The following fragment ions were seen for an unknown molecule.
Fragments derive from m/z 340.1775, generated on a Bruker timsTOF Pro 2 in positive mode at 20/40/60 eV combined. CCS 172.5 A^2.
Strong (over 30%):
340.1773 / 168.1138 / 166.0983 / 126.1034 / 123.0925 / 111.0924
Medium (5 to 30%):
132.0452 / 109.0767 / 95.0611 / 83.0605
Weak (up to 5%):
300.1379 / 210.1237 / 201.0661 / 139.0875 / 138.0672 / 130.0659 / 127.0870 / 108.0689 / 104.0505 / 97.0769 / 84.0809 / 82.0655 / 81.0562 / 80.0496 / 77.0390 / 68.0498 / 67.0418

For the [M+H]+ case the neutral comes to 340.1775 - 1.0073 = 339.1702 Da.
My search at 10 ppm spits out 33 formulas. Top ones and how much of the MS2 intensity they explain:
C15H22FN5O3 -1.3 ppm, 95%
C18H21N5O2 +2.1 ppm, 95%
C16H26N3O3P -2.8 ppm, 95%
C17H26ClN3O2 -3.3 ppm, 95%
C15H25N5O2S -7.9 ppm, 95%
Tie-break: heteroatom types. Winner C18H21N5O2 (+2.1 ppm, RDBE 11); runner-up C15H22FN5O3 needs more element kinds.
Working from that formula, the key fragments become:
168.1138 C8H14N3O+, loss of C10H8N2O
166.0983 C8H12N3O+, loss of C10H10N2O
126.1034 C6H12N3+, loss of C12H10N2O2
123.0925 C7H11N2+, loss of C11H11N3O2
111.0924 C6H11N2+, loss of C12H11N3O2
Cleavage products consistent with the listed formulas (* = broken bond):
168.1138 *C(=O)NCc1cn(C)nc1CC
166.0983 *C(=O)NCc1cn(C)nc1CC
123.0925 *Cc1cn(C)nc1CC
111.0924 *c1cn(C)nc1CC
Final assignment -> 3-(4-cyanophenoxy)-N-[(3-ethyl-1-methyl-1H-pyrazol-4-yl)methyl]azetidine-1-carboxamide, C18H21N5O2, CCc1nn(C)cc1CNC(=O)N1CC(Oc2ccc(C#N)cc2)C1
